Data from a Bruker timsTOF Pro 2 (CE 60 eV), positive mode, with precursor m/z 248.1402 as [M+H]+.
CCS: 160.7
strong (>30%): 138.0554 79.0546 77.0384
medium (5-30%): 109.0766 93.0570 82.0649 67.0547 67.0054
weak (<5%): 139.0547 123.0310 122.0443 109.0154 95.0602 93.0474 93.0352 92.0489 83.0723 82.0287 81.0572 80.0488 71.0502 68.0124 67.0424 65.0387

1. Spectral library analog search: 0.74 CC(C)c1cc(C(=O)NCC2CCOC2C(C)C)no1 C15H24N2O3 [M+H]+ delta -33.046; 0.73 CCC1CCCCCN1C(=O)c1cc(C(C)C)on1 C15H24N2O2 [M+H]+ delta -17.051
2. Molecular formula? C13H17N3O2
3. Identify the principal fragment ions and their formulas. 138.0554 C7H8NO2+; 79.0546 C6H7+; 77.0384 C6H5+
4. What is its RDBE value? 7
5. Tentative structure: CC(C)c1cc(C(=O)N2CCC(C)(C#N)C2)no1
